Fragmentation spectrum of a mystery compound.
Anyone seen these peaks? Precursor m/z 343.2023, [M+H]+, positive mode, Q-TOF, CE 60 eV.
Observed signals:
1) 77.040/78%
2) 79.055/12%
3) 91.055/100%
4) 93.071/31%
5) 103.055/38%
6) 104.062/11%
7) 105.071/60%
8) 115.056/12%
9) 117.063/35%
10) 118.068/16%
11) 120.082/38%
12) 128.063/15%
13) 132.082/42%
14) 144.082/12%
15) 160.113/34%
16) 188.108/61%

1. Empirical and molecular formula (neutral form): C20H26N2O3
2. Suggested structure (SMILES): O=C(NCc1ccc(CN2CCCC2=O)cc1)C1CC12CCOCC2
